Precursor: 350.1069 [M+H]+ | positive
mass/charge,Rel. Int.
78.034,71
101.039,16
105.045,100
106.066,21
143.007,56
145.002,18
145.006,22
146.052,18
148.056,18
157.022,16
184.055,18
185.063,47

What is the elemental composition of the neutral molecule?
C17H17ClFN3O2
Molecular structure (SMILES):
CNC(=O)c1cc(N2CCOC(c3ccc(F)c(Cl)c3)C2)ccn1
MS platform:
Bruker timsTOF Pro 2
Which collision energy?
60 eV
CCS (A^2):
180.8
